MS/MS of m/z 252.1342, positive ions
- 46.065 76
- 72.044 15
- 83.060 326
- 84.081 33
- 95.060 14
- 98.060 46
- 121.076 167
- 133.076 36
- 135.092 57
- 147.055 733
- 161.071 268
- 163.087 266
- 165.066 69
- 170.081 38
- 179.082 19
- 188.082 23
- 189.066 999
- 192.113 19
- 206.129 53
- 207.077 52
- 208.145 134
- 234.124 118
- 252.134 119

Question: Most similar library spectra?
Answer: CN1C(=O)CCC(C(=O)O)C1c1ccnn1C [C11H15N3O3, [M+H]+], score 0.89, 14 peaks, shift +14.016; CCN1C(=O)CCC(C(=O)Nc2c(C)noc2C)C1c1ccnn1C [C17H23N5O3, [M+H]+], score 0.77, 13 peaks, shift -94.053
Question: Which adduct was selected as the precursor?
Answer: [M+H]+
Question: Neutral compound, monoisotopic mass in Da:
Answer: 251.1270
Question: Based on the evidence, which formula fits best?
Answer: C12H17N3O3
Question: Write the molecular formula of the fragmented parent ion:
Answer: C12H18N3O3+
Question: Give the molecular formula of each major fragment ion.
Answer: 189.066 C10H9N2O2+, 163.087 C9H11N2O+, 161.071 C9H9N2O+, 147.055 C8H7N2O+, 83.060 C4H7N2+
Question: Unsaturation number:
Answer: 6
Question: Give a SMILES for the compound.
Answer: CCN1C(=O)CCC(C(=O)O)C1c1ccnn1C
Question: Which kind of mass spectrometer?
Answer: Orbitrap ID-X
Question: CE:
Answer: NCE 30
